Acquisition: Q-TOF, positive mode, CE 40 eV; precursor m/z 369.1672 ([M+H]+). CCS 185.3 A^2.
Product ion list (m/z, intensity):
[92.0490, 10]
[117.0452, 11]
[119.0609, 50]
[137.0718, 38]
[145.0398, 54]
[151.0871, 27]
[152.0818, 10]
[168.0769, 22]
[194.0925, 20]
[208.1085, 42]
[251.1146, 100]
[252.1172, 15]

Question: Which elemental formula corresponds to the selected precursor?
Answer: C18H21N6O3+
Question: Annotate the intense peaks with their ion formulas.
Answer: 251.1146 C11H15N4O3+; 145.0398 C8H5N2O+; 119.0609 C7H7N2+
Question: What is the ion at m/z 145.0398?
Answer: C8H5N2O+
Question: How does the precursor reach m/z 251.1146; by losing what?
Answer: C7H6N2
Question: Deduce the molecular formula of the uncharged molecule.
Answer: C18H20N6O3
Question: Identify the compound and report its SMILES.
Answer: Cn1c(N2CCC(NC(=O)c3ncc4ccccn34)C2)cc(=O)n(C)c1=O
